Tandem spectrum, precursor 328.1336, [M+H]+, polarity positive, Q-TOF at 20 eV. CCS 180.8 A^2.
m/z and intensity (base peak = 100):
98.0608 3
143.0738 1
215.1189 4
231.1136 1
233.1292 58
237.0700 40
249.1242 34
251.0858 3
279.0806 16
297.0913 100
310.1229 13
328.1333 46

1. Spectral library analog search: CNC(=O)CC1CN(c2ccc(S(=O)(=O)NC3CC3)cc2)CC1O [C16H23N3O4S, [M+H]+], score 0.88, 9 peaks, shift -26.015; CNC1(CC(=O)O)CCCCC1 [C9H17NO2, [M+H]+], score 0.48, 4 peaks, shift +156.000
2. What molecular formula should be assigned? C14H21N3O4S
3. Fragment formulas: 310.1229 C14H20N3O3S+; 297.0913 C13H17N2O4S+; 279.0806 C13H15N2O3S+; 237.0700 C11H13N2O2S+; 233.1292 C13H17N2O2+
4. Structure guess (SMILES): CNC(=O)CC1CN(c2ccc(S(=O)(=O)NC)cc2)CC1O
